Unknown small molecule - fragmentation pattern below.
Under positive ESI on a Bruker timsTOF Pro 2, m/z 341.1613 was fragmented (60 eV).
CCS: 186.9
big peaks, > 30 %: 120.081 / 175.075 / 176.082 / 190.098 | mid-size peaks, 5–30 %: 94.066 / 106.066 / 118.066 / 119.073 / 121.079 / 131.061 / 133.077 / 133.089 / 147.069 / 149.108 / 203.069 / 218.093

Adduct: [M+H]+
Formula: C18H20N4O3
Smiles: COc1cccc(NC(=O)Cc2c(C)nc3c(c2C)c(=O)[nH]n3C)c1
